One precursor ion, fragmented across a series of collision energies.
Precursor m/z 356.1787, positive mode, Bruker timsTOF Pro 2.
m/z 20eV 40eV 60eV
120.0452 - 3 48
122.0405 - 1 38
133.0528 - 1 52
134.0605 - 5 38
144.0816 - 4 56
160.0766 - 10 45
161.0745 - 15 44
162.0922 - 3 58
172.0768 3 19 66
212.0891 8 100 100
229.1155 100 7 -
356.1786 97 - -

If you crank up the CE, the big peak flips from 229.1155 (C11H15F2N2O+) to 212.0891 (C11H12F2NO+).
- So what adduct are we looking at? [M+H]+
- Write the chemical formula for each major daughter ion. 229.1155 C11H15F2N2O+; 212.0891 C11H12F2NO+; 134.0605 C8H8NO+; 122.0405 C7H5FN+
- Which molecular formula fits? C17H23F2N3O3
- 2D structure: O(c1ccccc1N1CCC(NC(=O)NC2CCOCC2)C1)C(F)F
